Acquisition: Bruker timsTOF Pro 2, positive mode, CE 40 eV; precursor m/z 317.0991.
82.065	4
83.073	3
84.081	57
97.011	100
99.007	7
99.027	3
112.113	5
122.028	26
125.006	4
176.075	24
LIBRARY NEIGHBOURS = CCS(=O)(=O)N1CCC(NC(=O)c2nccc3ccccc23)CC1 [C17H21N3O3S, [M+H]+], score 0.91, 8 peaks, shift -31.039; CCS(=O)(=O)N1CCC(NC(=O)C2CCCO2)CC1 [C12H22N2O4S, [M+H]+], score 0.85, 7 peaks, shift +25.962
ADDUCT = [M+H]+
FORMULA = C13H20N2O3S2
SMILES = CCS(=O)(=O)N1CCC(NC(=O)Cc2cccs2)CC1
